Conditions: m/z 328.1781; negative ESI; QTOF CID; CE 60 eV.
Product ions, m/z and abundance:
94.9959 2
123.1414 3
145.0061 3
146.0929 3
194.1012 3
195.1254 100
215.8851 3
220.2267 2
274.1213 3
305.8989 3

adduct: [M-H]-
candidate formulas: C17H23N5O2 (+0.6 ppm), C14H27ClF3N3 (+2.5 ppm), C11H25F2N5O4 (-6.3 ppm), C10H28FN7S2 (+6.7 ppm), C13H29ClFN3O3 (-8.4 ppm); 26 CHNOPSFCl formulas within 10 ppm
formula: C17H23N5O2
fragments: 195.1254 C9H15N4O-
smiles: n1c(COC)n[nH]c1C1CCCCN1C(=O)c1cc[nH]c1C1CC1
